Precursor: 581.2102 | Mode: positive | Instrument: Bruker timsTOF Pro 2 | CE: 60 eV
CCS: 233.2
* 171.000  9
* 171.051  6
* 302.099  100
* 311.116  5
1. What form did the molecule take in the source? [2M+Na]+
2. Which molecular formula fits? C14H17NO5
3. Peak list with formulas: 302.099 C14H17NNaO5+
4. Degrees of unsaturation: 7
